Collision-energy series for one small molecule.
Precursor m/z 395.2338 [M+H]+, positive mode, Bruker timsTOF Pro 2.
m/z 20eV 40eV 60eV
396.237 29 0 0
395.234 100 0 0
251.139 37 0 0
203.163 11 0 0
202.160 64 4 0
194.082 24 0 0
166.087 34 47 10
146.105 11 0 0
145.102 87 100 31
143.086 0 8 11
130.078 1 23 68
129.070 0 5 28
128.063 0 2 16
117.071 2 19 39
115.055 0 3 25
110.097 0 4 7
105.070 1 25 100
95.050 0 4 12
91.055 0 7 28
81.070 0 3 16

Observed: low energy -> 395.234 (C24H31N2O3+) base peak; high energy -> 105.070 (C8H9+) base peak.
formula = C24H30N2O3
smiles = Cc1ccccc1C1CC(N(C(=O)CN2C(=O)C3CCCCC3C2=O)C2CC2)C1
